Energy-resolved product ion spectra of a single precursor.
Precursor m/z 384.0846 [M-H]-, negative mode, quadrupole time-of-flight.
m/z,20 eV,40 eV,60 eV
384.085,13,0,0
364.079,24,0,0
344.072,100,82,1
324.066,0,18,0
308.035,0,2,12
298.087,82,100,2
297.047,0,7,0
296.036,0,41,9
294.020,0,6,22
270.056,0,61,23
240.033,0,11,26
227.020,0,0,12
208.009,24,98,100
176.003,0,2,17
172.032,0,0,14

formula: C16H15ClF3N5O
smiles: CCn1nc(C)cc1C(=O)Nc1nc2c(Cl)cccc2n1CC(F)(F)F
